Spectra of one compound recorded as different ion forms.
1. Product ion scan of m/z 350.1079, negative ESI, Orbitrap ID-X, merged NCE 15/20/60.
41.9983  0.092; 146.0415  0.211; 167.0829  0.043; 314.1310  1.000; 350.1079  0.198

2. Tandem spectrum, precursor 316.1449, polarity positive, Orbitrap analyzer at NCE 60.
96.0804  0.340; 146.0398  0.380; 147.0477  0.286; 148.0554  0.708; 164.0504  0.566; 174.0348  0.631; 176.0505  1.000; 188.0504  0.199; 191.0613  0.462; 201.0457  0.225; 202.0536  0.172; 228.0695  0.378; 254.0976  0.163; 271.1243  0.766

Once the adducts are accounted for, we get 315.1385 from 350.1079 as [M+Cl]-, 315.1376 from 316.1449 as [M+H]+.
- Anyone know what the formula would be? C17H18FN3O2
- Identify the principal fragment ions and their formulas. from the [M+H]+ precursor, 271.1243 C16H16FN2O+; 191.0613 C10H8FN2O+; 176.0505 C10H7FNO+; 174.0348 C10H5FNO+; 148.0554 C9H7FN+
- Proposed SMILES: NC(=O)C1(NC(=O)c2cnc3ccc(F)cc3c2)CCCCC1
